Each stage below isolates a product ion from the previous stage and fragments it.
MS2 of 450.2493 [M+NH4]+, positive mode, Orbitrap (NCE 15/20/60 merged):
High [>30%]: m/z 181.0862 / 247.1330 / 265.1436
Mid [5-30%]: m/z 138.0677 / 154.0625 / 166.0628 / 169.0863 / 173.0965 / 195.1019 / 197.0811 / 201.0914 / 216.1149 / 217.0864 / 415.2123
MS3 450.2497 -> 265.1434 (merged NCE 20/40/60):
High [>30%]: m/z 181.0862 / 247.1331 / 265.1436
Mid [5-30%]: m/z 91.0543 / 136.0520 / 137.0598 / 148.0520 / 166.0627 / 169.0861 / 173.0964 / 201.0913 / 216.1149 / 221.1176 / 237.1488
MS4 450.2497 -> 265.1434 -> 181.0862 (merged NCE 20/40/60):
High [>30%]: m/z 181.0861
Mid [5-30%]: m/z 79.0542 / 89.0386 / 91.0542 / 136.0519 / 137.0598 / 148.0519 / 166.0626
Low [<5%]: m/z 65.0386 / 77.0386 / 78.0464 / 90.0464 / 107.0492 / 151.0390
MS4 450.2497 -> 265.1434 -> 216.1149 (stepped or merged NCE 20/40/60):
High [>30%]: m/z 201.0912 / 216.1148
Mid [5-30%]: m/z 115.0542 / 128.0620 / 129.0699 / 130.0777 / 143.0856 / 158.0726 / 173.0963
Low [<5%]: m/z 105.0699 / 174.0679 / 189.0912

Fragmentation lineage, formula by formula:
C24H36NO7+ -(C9H15NO3)-> C15H21O4+ -(C5H8O)-> C10H13O3+
C24H36NO7+ -(C9H15NO3)-> C15H21O4+ -(CH5O2)-> C14H16O2+
{"formula": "C24H32O7", "class": "Lignans, neolignans and related compounds > Furanoid lignans > Tetrahydrofuran lignans", "np_class": "Shikimates and Phenylpropanoids / Lignans / Furanoid lignans", "smiles": "COc1cc(C2OC(c3cc(OC)c(OC)c(OC)c3)C(C)C2C)cc(OC)c1OC", "name": "(2R,3R,4R,5R)-3,4-dimethyl-2,5-bis(3,4,5-trimethoxyphenyl)oxolane"}
